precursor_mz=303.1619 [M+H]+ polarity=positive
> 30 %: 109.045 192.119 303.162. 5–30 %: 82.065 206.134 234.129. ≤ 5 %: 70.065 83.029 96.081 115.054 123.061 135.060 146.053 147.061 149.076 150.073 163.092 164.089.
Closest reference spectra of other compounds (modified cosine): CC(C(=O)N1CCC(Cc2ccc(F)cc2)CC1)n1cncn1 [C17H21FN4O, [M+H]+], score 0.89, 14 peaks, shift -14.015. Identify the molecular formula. C16H19FN4O. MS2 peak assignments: 206.134 C13H17FN+; 192.119 C12H15FN+; 109.045 C7H6F+. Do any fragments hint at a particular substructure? 109.045 = fluorobenzyl. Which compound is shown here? 1-{4-[(4-fluorophenyl)methyl]piperidin-1-yl}-2-(1H-1,2,4-triazol-1-yl)ethan-1-one. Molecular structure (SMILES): O=C(Cn1cncn1)N1CCC(Cc2ccc(F)cc2)CC1. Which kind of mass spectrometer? Bruker timsTOF Pro 2. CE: 20/40/60 eV combined. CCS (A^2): 180.3.
